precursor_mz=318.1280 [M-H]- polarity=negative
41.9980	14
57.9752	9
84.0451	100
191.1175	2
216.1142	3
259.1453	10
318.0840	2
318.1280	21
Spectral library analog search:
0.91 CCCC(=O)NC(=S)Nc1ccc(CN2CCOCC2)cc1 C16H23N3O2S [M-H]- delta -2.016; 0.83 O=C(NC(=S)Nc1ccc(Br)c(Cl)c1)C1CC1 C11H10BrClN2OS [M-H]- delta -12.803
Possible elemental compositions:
C16H21N3O2S (-0.5 ppm), C8H23ClFN7OS (-1.4 ppm), C9H21N9S2 (-2.7 ppm); 23 CHNOPSFCl formulas within 5 ppm
Composition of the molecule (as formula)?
C16H21N3O2S
MS2 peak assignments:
84.0451 C4H6NO-; 57.9752 CNS-; 41.9980 CNO-
Any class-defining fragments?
41.9980 = cyanate
Can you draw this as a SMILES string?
CCN(CC)C(=O)c1cccc(NC(=S)NC(=O)C2CC2)c1
MS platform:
Orbitrap ID-X
Collision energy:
merged NCE 15/20/60
